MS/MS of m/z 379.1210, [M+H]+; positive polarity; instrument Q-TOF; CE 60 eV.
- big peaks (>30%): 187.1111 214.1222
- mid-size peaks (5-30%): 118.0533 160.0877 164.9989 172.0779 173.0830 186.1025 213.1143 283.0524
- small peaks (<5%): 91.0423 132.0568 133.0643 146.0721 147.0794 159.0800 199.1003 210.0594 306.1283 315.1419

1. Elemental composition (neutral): C18H17F3N4S
2. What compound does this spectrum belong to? 4-{5H,6H,7H,8H-[1,2,4]triazolo[4,3-a]pyridin-3-yl}-N-{[5-(trifluoromethyl)thiophen-3-yl]methyl}aniline
3. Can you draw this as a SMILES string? FC(F)(F)c1cc(CNc2ccc(-c3nnc4n3CCCC4)cc2)cs1
